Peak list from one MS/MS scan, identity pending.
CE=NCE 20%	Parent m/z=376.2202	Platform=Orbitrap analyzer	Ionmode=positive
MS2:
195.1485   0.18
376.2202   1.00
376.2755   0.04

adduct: [M+H]+
fragments: 195.1485 C11H19N2O+
formula: C18H28F3N3O2
rdbe: 5
smiles: N1(CC(=O)N2CCCC(C(F)(F)F)C2)CCCC(C(=O)NCC2CC2)C1
